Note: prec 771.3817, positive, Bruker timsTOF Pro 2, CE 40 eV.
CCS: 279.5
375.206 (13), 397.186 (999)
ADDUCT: [2M+Na]+
NEUTRAL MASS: 374.1954
FORMULA: C19H26N4O4
